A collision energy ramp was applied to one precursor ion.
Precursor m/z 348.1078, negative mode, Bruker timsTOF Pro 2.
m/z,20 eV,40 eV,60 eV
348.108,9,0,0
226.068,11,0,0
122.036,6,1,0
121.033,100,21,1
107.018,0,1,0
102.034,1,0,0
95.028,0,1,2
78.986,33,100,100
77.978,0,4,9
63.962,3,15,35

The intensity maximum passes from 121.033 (C4H9O2S-) at low energy to 78.986 (CH3O2S-) at high energy.
{"adduct": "[M-H]-", "fragments": "226.068 C14H9FNO-; 121.033 C4H9O2S-; 78.986 CH3O2S-; 63.962 O2S-", "formula": "C18H20FNO3S", "smiles": "CC(C)S(=O)(=O)CC(=O)NC(c1ccccc1)c1cccc(F)c1"}
